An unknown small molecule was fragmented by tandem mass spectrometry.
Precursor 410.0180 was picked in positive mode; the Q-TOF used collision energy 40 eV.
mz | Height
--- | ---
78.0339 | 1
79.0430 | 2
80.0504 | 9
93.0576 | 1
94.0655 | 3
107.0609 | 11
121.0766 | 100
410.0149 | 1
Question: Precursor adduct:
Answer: [M+H]+
Question: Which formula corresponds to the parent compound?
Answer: C16H16BrN3O3S
Question: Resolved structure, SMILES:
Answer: CN(Cc1ccncc1)S(=O)(=O)c1cc2c(cc1Br)CCC(=O)N2
